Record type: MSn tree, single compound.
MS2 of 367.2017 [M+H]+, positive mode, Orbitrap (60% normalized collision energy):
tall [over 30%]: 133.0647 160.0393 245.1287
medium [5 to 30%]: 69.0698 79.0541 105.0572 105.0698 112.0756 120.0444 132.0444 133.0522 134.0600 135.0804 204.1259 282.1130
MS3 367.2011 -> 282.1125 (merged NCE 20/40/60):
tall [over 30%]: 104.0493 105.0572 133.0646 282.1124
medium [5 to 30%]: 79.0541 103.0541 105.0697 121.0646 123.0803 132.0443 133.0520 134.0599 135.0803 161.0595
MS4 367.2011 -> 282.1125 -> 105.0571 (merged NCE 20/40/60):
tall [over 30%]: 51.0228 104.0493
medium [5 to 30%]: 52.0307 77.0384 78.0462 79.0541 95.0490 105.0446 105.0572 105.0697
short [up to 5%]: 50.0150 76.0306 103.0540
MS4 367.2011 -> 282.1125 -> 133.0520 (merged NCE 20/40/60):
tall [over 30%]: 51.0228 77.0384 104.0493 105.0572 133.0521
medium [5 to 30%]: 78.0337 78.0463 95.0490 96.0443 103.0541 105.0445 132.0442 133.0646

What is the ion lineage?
C22H27N2O3+ -(C5H11N)-> C17H16NO3+ -(C10H9O3)-> C7H7N+
C22H27N2O3+ -(C5H11N)-> C17H16NO3+ -(C9H9O2)-> C8H7NO+
{"formula": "C22H26N2O3", "smiles": "CCc1cccc(OCC(=O)Nc2cccc(C(=O)N3CCCCC3)c2)c1"}
